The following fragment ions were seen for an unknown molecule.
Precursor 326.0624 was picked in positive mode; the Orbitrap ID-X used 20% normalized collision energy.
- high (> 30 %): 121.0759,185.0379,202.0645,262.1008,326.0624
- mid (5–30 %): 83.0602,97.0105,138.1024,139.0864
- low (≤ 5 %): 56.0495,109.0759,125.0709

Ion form [M+H]+; neutral M computed as 326.0624 - 1.0073 = 325.0551.
We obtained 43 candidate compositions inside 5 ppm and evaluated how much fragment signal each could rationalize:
C13H15N3O3S2 -1.1 ppm, 100%
C8H16ClN7OS2 +1.5 ppm, 74%
C11H9F2N7OS -1.9 ppm, 71%
C10H13F2N3O5S +2.2 ppm, 74%
C13H10ClF2N5O +2.9 ppm, 69%
C13H15N3O3S2 (-1.1 ppm, RDBE 8) gives the best fit to the product ions.
Fragment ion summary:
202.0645 C7H12N3O2S+, loss of C6H4OS
185.0379 C7H9N2O2S+, loss of C6H7NOS
97.0105 C5H5S+, loss of C8H11N3O3S
83.0602 C4H7N2+, loss of C9H9NO3S2
56.0495 C3H6N+, loss of C10H10N2O3S2
In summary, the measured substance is Cn1ccnc1S(=O)(=O)C1CN(C(=O)Cc2ccsc2)C1, of composition C13H15N3O3S2.
A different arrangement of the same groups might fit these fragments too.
